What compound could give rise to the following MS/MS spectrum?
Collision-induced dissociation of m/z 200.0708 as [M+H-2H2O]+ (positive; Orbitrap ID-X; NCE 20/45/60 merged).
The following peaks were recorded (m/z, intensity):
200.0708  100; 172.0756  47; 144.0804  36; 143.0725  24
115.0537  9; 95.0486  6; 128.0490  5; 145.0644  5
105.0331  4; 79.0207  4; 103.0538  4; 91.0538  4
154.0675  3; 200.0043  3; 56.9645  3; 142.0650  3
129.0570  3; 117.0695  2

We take [M+H-2H2O]+, so the intact neutral weighs 200.0708 + 35.0139 = 235.0847 Da.
Even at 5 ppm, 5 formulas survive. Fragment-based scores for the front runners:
C12H13NO4 +0.8 ppm, 94%
C9H14FNO5 -4.0 ppm, 12%
C7H14ClN5O2 +4.5 ppm, 2%
C12H13NO4 explains m/z 172.0756 as C11H10NO+, a fragment for which C9H14FNO5 has no subformula.
Top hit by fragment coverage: C12H13NO4 [+0.8 ppm, RDBE 7]
Identify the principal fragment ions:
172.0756 C11H10NO+, loss of carbon monoxide (CO)
145.0644 C10H9O+, loss of C2HNO
144.0804 C10H10N+, loss of C2O2
143.0725 C10H9N+, loss of C2HO2
128.0490 C9H6N+, loss of C3H4O2
105.0331 C7H5O+, loss of C5H5NO
95.0486 C6H7O+, loss of C6H3NO
91.0538 C7H7+, loss of C5H3NO2
Fragment-to-structure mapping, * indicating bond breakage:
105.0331 *c1cccc(OC)c1
95.0486 *Oc1cccc(*)c1
Formula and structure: C12H13NO4; COc1cccc(N2CC(C(=O)O)CC2=O)c1
